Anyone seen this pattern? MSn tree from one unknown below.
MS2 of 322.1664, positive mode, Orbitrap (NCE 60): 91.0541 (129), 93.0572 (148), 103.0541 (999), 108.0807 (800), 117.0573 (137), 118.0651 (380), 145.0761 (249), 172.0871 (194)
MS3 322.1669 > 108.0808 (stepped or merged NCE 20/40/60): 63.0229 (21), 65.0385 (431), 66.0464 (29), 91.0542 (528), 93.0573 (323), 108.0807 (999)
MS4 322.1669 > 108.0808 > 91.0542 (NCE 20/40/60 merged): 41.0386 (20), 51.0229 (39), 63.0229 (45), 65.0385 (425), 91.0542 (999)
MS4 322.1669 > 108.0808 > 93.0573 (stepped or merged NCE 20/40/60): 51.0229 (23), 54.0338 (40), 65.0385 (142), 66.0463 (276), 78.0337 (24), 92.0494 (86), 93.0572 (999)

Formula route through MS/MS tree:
C18H20N5O+ -(C11H10N4O)-> C7H10N+ -(H3N)-> C7H7+
C18H20N5O+ -(C11H10N4O)-> C7H10N+ -(CH3)-> C6H7N+
{"adduct": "[M+H]+", "formula": "C18H19N5O", "smiles": "Cc1cccc(NC(=O)NC(Cn2nccn2)c2ccccc2)c1"}
